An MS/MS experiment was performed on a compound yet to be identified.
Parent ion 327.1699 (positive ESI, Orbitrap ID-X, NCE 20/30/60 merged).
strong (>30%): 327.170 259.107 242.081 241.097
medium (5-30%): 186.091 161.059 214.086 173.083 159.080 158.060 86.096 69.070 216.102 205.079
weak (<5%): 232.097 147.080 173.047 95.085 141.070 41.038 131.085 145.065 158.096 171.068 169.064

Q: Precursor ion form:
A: [M+H]+
Q: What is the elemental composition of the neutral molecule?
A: C19H22N2O3
Q: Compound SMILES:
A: c1(CC(=O)NC2CCCC2)cc(-c2ccc3c(c2)CC(C)O3)on1
